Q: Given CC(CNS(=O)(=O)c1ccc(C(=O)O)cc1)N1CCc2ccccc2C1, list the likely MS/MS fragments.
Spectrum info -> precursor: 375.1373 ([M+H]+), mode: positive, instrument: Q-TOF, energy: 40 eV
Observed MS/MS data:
<Mz>105.070 117.070 119.086 121.029 134.097 149.035 160.112 174.128 184.991 242.049 271.075 375.138</Mz>
<y>0.08 0.10 0.06 1.00 0.32 0.23 0.13 0.52 0.59 0.30 0.29 0.08</y>
